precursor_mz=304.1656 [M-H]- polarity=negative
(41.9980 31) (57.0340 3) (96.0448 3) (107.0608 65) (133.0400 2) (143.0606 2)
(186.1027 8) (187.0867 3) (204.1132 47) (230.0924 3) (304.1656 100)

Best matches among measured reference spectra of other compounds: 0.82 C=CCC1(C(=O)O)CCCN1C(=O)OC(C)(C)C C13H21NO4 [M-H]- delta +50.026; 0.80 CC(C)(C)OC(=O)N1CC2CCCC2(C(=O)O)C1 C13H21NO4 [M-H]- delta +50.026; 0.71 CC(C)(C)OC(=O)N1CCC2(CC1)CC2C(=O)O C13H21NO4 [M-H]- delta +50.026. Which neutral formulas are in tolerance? C11H23F4N3O2 (+0.8 ppm), C9H20FN9O2 (+1.6 ppm), C16H23N3O3 (-3.5 ppm); 8 CHNOPSFCl formulas within 5 ppm. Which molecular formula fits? C16H23N3O3. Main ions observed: 204.1132 C11H14N3O-; 186.1027 C11H12N3-; 107.0608 C6H7N2-; 96.0448 C5H6NO-; 41.9980 CNO-. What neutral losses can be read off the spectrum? C5H8O2 (a Boc group, as isobutene + CO2) to 204.1132. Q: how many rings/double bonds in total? 7. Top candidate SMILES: CC(C)(C)OC(=O)N1CCC(C(=O)Nc2ccccc2N)C1. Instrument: Orbitrap ID-X. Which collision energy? stepped or merged NCE 20/30/45/60.
